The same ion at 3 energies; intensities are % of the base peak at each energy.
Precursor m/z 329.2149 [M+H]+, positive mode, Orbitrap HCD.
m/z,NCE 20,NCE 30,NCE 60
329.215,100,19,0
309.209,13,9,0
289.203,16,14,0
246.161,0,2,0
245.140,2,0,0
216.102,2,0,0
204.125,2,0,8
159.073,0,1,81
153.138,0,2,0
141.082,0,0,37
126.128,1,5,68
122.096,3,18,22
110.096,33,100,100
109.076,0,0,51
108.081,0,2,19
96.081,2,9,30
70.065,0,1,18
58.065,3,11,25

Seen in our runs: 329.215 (C16H27F2N4O+) tops the low-energy scan, 110.096 (C7H12N+) tops the high-energy scan.
Fragments	309.209 C16H26FN4O+, 289.203 C16H25N4O+, 159.073 C7H9F2N2+, 141.082 C7H10FN2+, 126.128 C8H16N+, 122.096 C8H12N+, 110.096 C7H12N+, 109.076 C6H9N2+
Formula	C16H26F2N4O
Smiles	n1(C(F)F)nc(C)c(CC(=O)NCCC2CCN(C)CC2)c1C
